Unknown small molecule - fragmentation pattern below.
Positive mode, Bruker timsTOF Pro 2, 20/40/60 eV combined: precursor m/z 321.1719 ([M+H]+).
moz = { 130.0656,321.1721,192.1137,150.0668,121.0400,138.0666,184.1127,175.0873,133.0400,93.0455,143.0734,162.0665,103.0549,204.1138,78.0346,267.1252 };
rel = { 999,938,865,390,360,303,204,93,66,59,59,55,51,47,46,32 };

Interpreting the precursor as [M+H]+ gives M = 321.1719 - 1.0073, i.e. 320.1646 Da.
Searched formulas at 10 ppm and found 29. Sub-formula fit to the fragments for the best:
C16H21FN4O2 -0.7 ppm, 96%
C19H20N4O +2.8 ppm, 97%
C16H24N4OS -7.7 ppm, 96%
C19H20N4O accounts for the largest share of fragment intensity and is selected (+2.8 ppm, RDBE 12).
Annotated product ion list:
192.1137 C10H14N3O+, loss of C9H7N
175.0873 C10H11N2O+, loss of C9H10N2
150.0668 C7H8N3O+, loss of C12H13N
138.0666 C6H8N3O+, loss of C13H13N
133.0400 C7H5N2O+, loss of C12H16N2
130.0656 C9H8N+, loss of C10H13N3O
121.0400 C6H5N2O+, loss of C13H16N2
In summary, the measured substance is O=C(NCc1cc2ccccc2[nH]1)c1ccc(NCC2CC2)nc1, of composition C19H20N4O.
